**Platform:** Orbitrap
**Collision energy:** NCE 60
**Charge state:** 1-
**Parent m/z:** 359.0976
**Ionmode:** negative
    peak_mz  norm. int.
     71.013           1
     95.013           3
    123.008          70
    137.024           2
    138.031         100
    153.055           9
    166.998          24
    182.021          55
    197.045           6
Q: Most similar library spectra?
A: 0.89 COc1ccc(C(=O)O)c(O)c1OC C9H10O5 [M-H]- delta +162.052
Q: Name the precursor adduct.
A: [M-H]-
Q: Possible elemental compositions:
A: C15H19F2N2O4P (-0.5 ppm), C13H22F2O7S (-1.5 ppm), C10H20ClF2N6O2P (+1.9 ppm), C15H20O10 (-2.1 ppm), C10H22FN4O5PS (+4.5 ppm); 56 CHNOPSFCl formulas within 5 ppm
Q: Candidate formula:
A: C15H20O10
Q: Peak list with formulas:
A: 182.021 C8H6O5-, 138.031 C7H6O3-, 123.008 C6H3O3-
Q: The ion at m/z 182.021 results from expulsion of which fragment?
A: C7H13O5
Q: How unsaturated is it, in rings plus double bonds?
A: 6
Q: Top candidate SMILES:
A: O(C)c1cc(C(=O)O)cc(OC)c1OC1OC(CO)C(O)C(O)C1O
Q: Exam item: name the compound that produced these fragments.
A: Glucosyringic acid
